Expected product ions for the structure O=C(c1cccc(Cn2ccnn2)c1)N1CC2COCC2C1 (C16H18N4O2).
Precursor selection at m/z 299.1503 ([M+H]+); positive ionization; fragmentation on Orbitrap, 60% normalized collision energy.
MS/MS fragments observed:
65.038 6
89.038 4
90.046 2
91.054 100
103.054 3
119.049 61
158.071 3
186.066 3
